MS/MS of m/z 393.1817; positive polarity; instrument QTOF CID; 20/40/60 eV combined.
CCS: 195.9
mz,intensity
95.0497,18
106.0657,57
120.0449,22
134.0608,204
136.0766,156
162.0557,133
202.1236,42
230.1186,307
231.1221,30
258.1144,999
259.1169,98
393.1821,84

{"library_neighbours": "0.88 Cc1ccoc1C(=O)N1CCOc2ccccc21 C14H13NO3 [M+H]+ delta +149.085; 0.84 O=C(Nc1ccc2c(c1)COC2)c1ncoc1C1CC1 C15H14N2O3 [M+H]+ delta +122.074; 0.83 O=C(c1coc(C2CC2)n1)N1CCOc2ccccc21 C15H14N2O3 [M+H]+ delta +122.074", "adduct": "[M+H]+", "candidate_formulas": "C12H29FN4O7S (+0.8 ppm), C23H24N2O4 (+2.1 ppm), C15H26ClF5N4 (-5.6 ppm), C19H34ClO2PS (+9.8 ppm); 110 CHNOPSFCl formulas within 10 ppm", "formula": "C23H24N2O4", "rdbe": "13", "smiles": "O=C(C1CCC(C(=O)N2CCOc3ccccc32)C1)N1CCOc2ccccc21"}
